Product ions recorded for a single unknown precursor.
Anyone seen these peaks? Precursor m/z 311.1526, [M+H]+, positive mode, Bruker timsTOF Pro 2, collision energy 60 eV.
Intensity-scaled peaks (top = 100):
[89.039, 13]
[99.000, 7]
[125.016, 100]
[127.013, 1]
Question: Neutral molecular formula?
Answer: C16H23ClN2O2
Question: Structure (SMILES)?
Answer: CCN(Cc1cccc(Cl)c1)C(=O)NCC1(CC)COC1
